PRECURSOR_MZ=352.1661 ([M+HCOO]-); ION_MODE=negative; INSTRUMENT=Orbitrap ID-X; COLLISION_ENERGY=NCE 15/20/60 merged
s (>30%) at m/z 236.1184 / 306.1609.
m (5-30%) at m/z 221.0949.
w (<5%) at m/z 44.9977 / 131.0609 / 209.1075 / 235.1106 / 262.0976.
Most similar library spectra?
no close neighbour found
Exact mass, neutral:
307.1685
Which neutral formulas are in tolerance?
C11H25N5O3S (+0.3 ppm), C9H19F2N9O (-0.5 ppm), C11H22F5N3O (-1.3 ppm), C19H21N3O (-1.8 ppm), C14H21F4N3 (+2.4 ppm); 7 CHNOPSFCl formulas within 5 ppm
Best-fit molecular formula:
C19H21N3O
DBE:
11
Assigned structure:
CCCC(=O)Nc1cc(-c2nc3ccc(C)cc3[nH]2)ccc1C
Which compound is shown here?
N-[2-METHYL-5-(6-METHYL-1H-1,3-BENZODIAZOL-2-YL)PHENYL]BUTANAMIDE
